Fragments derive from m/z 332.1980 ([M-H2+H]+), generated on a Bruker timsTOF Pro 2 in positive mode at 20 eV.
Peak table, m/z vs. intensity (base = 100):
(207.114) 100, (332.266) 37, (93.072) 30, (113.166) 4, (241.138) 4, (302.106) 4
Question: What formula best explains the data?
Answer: C18H27N3O3
Question: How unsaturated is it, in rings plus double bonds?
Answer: 7
Question: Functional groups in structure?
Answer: amide; alcohol; pyrazole
Question: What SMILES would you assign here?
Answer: CCn1nc(C(=O)NC2CC3(CC(O)C3)C2)c2c1C(C)OC(C)C2
